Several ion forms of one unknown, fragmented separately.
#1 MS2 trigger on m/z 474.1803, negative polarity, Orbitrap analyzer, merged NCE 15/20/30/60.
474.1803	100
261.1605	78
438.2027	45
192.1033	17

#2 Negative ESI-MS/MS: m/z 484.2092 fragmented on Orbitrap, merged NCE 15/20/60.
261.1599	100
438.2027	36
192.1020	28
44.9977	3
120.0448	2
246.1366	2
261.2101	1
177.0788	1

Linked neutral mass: 439.2109 from 474.1803 as [M+Cl]-, 439.2110 from 484.2092 as [M+HCOO]-
Formula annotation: C24H29N3O5
What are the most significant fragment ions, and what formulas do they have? from the [M+Cl]- precursor, 438.2027 C24H28N3O5-; 261.1605 C15H21N2O2-; 192.1033 C11H14NO2-
Best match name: N1-(2,3-DIHYDRO-1,4-BENZODIOXIN-6-YL)-N3-[(3-METHOXYPHENYL)METHYL]-3-METHYLPIPERIDINE-1,3-DICARBOXAMIDE
Propose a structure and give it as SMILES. COc1cccc(CNC(=O)C2(C)CCCN(C(=O)Nc3ccc4c(c3)OCCO4)C2)c1
